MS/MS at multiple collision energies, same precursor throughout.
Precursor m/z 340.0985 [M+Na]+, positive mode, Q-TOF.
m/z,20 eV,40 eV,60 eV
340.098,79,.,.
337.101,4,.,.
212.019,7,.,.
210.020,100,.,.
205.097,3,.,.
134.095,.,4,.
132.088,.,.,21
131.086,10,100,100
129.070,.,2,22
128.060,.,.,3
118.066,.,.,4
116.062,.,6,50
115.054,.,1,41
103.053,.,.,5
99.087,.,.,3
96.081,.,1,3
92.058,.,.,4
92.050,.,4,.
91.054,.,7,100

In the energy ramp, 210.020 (C7H9NNaO3S+) starts as the base peak and 91.054 (C7H7+) ends as it.
fragments	210.020 C7H9NNaO3S+, 131.086 C10H11+, 129.070 C10H9+, 116.062 C9H8+, 115.054 C9H7+, 91.054 C7H7+
formula	C17H19NO3S
smiles	COc1ccc(S(=O)(=O)NC2CCc3cc(C)ccc32)cc1
